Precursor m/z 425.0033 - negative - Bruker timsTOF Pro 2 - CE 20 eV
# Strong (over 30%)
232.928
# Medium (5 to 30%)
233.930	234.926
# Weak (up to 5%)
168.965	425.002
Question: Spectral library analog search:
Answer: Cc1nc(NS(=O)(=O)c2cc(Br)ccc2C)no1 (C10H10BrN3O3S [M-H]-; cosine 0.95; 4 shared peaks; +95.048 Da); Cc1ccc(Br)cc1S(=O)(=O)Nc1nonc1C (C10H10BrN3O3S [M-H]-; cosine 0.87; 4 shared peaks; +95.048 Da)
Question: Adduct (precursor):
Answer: [M-H]-
Question: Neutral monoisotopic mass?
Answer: 426.0110
Question: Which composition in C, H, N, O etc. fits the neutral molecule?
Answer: C14H15BrN6O3S
Question: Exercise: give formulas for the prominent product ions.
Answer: 232.928 C7H6BrO2S-
Question: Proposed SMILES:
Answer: o1nc(Cn2nnc(NS(=O)(=O)c3ccc(Br)c(C)c3)c2C)nc1C
